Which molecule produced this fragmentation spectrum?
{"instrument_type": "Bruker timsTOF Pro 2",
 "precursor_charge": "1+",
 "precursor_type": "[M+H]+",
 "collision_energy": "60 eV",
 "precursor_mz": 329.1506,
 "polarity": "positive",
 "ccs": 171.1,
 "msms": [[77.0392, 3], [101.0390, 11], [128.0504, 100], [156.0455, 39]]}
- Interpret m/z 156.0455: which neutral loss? C8H15NO3
- Which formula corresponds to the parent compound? C18H20N2O4
- Compute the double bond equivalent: 10
- Annotated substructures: carboxylic acid, amide, methoxy, benzene ring, pyridine, piperidine
- Annotation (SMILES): COCC1(C(=O)O)CCCN(C(=O)c2cccc3cccnc23)C1
